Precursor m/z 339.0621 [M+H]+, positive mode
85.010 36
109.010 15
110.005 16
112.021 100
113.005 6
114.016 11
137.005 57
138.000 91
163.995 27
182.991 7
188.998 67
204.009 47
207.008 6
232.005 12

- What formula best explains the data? C12H13F3N2O4S
- What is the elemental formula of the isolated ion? C12H14F3N2O4S+
- Fragment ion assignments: 204.009 C8H5F3NS+; 188.998 C8H4F3S+; 138.000 C6H4NOS+; 137.005 C7H5OS+; 112.021 C5H6NS+
- The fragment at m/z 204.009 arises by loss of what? C4H9NO4
- Suggested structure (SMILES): c1ccsc1C1NC(=O)NC(O)(C(F)(F)F)C1C(=O)OCC
- Instrument: Orbitrap ID-X
- Energy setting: NCE 60
